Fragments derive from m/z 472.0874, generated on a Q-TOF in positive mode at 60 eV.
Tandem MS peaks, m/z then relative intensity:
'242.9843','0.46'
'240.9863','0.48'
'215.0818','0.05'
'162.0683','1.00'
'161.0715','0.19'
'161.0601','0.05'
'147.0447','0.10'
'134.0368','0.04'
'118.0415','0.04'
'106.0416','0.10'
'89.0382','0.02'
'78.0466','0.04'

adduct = [M+H]+
formula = C22H22BrN3O4
smiles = Cc1cccc2c(=O)n(CCC(=O)NC(C)c3cc4c(cc3Br)OCCO4)cnc12
